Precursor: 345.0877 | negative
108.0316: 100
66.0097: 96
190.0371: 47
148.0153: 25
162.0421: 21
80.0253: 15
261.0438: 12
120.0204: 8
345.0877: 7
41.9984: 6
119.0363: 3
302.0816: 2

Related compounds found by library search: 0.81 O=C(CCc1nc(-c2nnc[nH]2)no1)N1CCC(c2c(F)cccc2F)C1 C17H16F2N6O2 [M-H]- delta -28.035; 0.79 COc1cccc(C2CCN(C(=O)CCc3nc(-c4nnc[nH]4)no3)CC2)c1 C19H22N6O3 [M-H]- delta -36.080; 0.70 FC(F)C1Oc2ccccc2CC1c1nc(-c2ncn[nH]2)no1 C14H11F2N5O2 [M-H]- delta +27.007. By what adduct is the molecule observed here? [M-H]-. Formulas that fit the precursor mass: C15H15ClN6O2 (+1.4 ppm), C21H15FN2S (+2.8 ppm), C15H17F3N2O2S (-3.8 ppm); 52 CHNOPSFCl formulas within 5 ppm. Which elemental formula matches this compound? C15H15ClN6O2. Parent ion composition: C15H14ClN6O2-. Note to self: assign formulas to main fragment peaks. 261.0438 C13H10ClN2O2-; 190.0371 C7H4N5O2-; 162.0421 C6H4N5O-; 108.0316 C3H2N5-; 66.0097 C2N3-; 41.9984 CNO-. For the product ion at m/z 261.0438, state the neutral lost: C2H4N4. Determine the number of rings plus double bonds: 11. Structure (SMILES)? CN(Cc1ccc(Cl)cc1)C(=O)CCc1nc(-c2ncn[nH]2)no1. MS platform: Orbitrap ID-X, MSn scans merged into one pseudo-MS2. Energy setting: stepped or merged NCE 15/20/40/60.
